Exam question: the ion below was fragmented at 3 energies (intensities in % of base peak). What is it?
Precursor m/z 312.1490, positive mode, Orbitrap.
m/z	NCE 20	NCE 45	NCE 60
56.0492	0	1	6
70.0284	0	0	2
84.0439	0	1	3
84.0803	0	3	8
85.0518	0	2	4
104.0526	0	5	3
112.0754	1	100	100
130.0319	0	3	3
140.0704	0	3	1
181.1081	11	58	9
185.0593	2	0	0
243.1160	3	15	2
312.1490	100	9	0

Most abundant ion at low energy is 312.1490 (C13H22N5O2S+); at high energy it is 112.0754 (C6H10NO+).
1. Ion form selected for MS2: [M+H]+
2. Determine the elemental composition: C13H21N5O2S
3. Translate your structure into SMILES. O=C(C1CN(CCn2nccn2)CCO1)N1CCSCC1
